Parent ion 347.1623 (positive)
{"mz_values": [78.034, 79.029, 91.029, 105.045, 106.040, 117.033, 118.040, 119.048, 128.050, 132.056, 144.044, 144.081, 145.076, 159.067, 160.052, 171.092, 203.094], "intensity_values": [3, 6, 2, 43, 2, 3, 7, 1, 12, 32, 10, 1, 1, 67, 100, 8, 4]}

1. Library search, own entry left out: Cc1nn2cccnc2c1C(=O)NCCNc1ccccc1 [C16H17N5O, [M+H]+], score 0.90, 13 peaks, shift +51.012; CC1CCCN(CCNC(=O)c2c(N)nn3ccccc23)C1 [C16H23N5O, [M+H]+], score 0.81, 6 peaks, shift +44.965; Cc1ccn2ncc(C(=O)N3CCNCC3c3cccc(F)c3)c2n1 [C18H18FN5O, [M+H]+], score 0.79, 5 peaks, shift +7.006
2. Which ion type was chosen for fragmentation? [M+H]+
3. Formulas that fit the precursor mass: C10H27ClN6O3S (-1.1 ppm), C18H31ClS2 (-1.6 ppm), C13H28FO7P (-1.9 ppm), C19H18N6O (+2.4 ppm), C17H23N4O2P (-2.4 ppm); 64 CHNOPSFCl formulas within 10 ppm
4. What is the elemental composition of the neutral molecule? C19H18N6O
5. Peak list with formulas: 171.092 C11H11N2+; 160.052 C8H6N3O+; 159.067 C8H7N4+; 132.056 C7H6N3+; 128.050 C9H6N+
6. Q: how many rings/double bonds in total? 14
7. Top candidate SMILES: Cc1nn2cccnc2c1C(=O)NCCNc1ccc2ccccc2n1
8. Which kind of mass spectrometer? Bruker timsTOF Pro 2
9. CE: 60 eV
10. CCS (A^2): 182.2
